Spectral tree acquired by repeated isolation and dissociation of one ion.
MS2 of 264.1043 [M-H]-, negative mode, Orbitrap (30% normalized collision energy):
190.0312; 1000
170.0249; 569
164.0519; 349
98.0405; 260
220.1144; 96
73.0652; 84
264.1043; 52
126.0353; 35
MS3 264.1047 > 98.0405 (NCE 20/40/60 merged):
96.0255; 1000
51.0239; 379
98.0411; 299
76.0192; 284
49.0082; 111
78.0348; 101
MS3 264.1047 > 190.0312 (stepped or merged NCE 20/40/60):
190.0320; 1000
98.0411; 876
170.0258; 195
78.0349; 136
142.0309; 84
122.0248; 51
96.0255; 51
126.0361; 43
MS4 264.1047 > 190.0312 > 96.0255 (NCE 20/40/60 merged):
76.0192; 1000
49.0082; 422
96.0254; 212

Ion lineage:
C11H16F2NO4- -(C6H11FO4)-> C5H5FN-
State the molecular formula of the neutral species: C11H17F2NO4
Enter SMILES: C1(F)(F)CCN(C(=O)OC(C)(C)C)C(C(=O)O)C1
